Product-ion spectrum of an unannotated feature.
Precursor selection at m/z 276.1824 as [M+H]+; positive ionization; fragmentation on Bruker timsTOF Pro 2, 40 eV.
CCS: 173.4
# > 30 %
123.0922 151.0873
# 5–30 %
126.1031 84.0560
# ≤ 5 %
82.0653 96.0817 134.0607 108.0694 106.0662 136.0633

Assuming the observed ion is [M+H]+, M is 276.1824 - 1.0073 = 275.1751 Da.
Accurate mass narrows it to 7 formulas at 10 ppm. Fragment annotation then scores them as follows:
C14H21N5O +1.9 ppm, 100%
C11H22FN5O2 -2.3 ppm, 100%
C12H26N3O2P -4.1 ppm, 72%
C13H26ClN3O -4.8 ppm, 20%
Parsimony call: C14H21N5O (+1.9 ppm, RDBE 7) beats C11H22FN5O2, which covers the fragments equally but needs more heteroatom kinds.
Working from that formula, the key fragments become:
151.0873 C8H11N2O+, loss of C6H11N3
126.1031 C6H12N3+, loss of C8H10N2O
123.0922 C7H11N2+, loss of C7H11N3O
84.0560 C3H6N3+, loss of C11H16N2O
Note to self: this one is Cc1nn(C)c(C)c1CC(=O)Nc1cc(C(C)C)n[nH]1, C14H21N5O.
